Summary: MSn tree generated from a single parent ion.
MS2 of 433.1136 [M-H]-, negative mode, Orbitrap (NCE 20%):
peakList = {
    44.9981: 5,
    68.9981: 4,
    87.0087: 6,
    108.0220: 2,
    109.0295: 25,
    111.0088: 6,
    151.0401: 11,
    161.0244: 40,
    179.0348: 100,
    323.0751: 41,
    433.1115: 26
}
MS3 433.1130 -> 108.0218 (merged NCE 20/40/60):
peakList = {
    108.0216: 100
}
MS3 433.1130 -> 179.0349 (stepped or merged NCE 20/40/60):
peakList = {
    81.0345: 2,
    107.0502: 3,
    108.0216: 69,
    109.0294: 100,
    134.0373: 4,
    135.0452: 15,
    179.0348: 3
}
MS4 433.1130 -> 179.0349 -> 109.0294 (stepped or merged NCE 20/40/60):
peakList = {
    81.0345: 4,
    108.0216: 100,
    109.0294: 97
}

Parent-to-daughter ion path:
C21H21O10- -(C15H17O8)-> C6H4O2-
C21H21O10- -(C12H14O6)-> C9H7O4- -(C3H2O2)-> C6H5O2-
1. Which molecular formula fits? C21H22O10
2. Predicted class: Lipids and lipid-like molecules / Saccharolipids
3. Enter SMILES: O=C1C=CC(O)(C=CC(=O)OCC2OC(Oc3ccc(O)cc3)C(O)C(O)C2O)C=C1
4. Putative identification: Robustaside D
